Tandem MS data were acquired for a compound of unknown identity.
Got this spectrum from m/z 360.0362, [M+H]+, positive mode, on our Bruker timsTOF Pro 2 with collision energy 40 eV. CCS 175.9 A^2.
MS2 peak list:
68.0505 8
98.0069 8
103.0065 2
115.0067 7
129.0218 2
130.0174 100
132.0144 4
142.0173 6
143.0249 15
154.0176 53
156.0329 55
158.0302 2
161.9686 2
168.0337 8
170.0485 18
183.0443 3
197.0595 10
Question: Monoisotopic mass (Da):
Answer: 359.0277
Question: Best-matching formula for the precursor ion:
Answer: C12H15ClN5O2S2+
Question: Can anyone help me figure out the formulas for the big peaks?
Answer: 170.0485 C7H9ClN3+; 156.0329 C6H7ClN3+; 130.0174 C4H5ClN3+
Question: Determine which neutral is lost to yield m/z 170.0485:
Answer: C5H6N2O2S2
Question: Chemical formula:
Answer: C12H14ClN5O2S2
Question: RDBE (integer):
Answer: 8
Question: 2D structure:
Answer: n1cc(Cl)cnc1N1CCN(S(=O)(=O)c2csc(C)n2)CC1
